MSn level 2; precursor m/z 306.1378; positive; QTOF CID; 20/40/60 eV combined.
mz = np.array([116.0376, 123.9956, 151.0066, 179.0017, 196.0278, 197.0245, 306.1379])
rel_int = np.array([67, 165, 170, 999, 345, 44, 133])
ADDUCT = [M+H]+
NEUTRAL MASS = 305.1295
CANDIDATE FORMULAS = C13H21ClFN3O2 (-0.4 ppm), C14H25ClNO2P (-2.0 ppm), C16H20ClN3O (+3.4 ppm), C15H20N3O2P (+4.0 ppm), C9H17ClFN9 (+8.4 ppm); 29 CHNOPSFCl formulas within 10 ppm
FORMULA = C16H20ClN3O
GROUPS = amide, pyridine, pyrazole, aryl chloride
SMILES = CCCC1(CNC(=O)c2cc3cc(Cl)ccn3n2)CCC1
